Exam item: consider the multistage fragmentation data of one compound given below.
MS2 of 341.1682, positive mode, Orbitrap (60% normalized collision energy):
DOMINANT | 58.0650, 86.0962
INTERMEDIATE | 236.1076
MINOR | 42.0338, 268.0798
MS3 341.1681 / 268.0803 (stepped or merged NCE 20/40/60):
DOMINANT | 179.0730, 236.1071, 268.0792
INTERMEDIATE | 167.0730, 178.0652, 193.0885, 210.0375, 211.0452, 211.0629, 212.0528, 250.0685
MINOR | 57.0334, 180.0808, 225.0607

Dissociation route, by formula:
C20H25N2OS+, minus C4H11N gives C16H14NOS+
Precursor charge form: [M+H]+. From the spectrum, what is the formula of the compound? C20H24N2OS. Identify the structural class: Benzothiazines / Phenothiazines. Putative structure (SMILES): CCC(=O)c1ccc2c(c1)N(CCCN(C)C)c1ccccc1S2. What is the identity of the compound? Propionylpromazine.
